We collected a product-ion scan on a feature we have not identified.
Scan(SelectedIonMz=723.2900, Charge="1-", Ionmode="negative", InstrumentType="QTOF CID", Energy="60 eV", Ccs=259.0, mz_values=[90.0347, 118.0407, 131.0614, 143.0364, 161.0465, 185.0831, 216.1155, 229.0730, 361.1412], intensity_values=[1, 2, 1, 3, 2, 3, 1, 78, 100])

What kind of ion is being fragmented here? [2M-H]-. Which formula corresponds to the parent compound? C19H18N6O2. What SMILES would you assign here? N#CCc1ccc(NC(=O)CCCNC(=O)c2ccc3[nH]nnc3c2)cc1.
